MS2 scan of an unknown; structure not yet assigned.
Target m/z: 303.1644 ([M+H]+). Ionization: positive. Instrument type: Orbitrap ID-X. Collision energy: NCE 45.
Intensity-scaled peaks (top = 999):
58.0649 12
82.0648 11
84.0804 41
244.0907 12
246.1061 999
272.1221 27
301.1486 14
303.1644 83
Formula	C16H22N4S
Smiles	CN1CCN(c2ncnc3sc4c(c23)CCCCC4)CC1
